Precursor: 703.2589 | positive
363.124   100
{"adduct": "[2M+Na]+", "neutral_mass": "340.1336", "formula": "C18H17FN4O2", "instrument": "Bruker timsTOF Pro 2", "collision_energy": "20 eV", "ccs": "260.5"}
